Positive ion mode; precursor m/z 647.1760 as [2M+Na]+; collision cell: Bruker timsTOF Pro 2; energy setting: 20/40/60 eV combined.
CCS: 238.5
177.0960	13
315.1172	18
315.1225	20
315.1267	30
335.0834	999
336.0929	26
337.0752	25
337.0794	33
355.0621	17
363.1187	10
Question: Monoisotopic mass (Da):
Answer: 312.0932
Question: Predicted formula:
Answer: C17H16N2O2S
